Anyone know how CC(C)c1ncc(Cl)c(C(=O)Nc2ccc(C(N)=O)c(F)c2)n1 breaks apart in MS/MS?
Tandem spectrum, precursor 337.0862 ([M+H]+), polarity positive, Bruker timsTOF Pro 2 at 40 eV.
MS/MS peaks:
m/z  intensità
112.990  27.5
138.035  6.3
141.022  4.9
142.030  13.7
155.038  20.3
157.053  43.0
164.015  100.0
181.041  45.5
Collision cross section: 182.5
